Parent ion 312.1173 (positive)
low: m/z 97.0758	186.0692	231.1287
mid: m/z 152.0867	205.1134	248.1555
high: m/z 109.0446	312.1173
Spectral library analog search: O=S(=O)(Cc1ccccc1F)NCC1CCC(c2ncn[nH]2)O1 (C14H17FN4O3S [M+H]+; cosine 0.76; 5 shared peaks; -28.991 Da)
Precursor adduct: [M+H]+
Exact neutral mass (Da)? 311.1104
Neutral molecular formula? C14H18FN3O2S
Determine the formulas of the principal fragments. 186.0692 C7H12N3OS+, 109.0446 C7H6F+, 97.0758 C5H9N2+
Notable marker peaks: 109.0446 = fluorobenzyl
Best-matching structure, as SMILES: Cc1cc(C)n(CCNS(=O)(=O)Cc2cccc(F)c2)n1
Which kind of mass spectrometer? Orbitrap ID-X
CE: NCE 20
